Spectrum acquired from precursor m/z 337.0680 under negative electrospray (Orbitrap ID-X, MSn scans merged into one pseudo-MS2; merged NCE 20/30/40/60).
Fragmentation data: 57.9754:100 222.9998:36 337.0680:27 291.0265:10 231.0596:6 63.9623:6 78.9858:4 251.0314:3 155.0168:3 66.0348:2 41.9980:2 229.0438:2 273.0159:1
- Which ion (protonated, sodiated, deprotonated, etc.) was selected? [M-H]-
- Suggest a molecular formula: C15H18N2O3S2
- Hallmark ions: 41.9980 = cyanate
- What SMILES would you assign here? CCOC(=O)CCCSc1nc2sc3c(c2c(=O)[nH]1)CCC3
